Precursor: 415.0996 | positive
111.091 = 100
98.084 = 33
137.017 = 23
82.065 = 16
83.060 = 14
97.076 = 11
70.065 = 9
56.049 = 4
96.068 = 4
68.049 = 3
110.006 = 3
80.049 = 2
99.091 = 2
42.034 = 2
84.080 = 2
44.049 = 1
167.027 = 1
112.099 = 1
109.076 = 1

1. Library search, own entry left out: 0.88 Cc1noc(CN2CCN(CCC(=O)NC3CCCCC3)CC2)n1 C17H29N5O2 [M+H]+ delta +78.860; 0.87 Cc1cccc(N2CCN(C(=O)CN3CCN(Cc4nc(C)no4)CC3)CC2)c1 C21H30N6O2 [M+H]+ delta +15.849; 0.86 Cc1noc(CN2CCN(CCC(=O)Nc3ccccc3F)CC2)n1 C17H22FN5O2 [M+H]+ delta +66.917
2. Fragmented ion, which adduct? [M+H]+
3. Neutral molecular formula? C18H18N6O2S2
4. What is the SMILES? s1ccc(-c2noc(CN3CCN(Cc4nc(-c5ccsc5)no4)CC3)n2)c1
5. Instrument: Orbitrap ID-X
6. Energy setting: NCE 60%
